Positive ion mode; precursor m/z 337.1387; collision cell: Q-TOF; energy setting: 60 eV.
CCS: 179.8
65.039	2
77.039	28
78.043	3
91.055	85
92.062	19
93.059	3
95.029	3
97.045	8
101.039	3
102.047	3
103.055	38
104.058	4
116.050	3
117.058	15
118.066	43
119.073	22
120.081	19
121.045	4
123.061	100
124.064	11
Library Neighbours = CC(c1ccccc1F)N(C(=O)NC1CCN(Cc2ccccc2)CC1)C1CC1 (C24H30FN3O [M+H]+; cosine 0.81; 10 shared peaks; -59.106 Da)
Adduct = [M+H]+
Formula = C17H21FN2O2S
Smiles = Cc1cc(F)ccc1CNC(C)c1cccc(NS(C)(=O)=O)c1
Name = N-[3-(1-{[(4-fluoro-2-methylphenyl)methyl]amino}ethyl)phenyl]methanesulfonamide
